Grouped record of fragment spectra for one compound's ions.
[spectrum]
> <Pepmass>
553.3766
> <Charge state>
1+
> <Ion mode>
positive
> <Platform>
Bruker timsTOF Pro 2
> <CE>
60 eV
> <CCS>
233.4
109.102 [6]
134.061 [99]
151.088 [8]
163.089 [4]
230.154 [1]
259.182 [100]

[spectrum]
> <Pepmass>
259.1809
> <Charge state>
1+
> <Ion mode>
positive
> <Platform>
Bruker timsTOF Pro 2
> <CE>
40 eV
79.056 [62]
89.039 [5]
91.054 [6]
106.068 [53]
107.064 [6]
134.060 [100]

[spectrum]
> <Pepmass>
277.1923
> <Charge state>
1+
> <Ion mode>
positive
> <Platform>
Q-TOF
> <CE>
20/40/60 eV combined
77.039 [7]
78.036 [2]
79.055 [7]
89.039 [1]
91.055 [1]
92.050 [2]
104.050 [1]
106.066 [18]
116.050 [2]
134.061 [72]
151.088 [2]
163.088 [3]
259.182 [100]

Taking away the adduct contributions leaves 276.1847 from 553.3766 as [2M+H]+, 276.1842 from 259.1809 as [M+H-H2O]+, 276.1850 from 277.1923 as [M+H]+.
1. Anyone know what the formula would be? C16H24N2O2
2. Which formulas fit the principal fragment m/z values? from the [M+H]+ precursor, 259.182 C16H23N2O+, 134.061 C8H8NO+, 106.066 C7H8N+, 79.055 C6H7+, 77.039 C6H5+
3. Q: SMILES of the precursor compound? NC(=O)c1cccc(CNCC2(O)CCCCCC2)c1
